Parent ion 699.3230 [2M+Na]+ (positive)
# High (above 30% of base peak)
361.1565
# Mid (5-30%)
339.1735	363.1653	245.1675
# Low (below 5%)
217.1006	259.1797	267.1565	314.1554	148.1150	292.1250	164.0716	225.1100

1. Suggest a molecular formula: C17H26N2O3S
2. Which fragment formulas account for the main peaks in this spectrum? 259.1797 C16H23N2O+
3. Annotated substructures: lactam, sulfone, tertiary amine, benzene ring
4. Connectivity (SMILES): Cc1cc(C)c(N2CCC(N(C)CCS(C)(=O)=O)C2=O)c(C)c1
5. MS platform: Bruker timsTOF Pro 2
6. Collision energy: 60 eV
7. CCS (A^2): 248.8
